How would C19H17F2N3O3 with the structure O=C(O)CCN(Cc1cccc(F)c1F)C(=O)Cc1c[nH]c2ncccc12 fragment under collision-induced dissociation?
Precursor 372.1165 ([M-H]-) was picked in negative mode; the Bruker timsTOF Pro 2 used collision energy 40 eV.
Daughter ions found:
- > 30 %: 113.0206, 200.0497, 214.0677
- 5–30 %: 93.0149, 129.0451, 150.0357, 156.0579, 157.0422
- ≤ 5 %: 131.0617, 152.0515
Collision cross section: 189.3
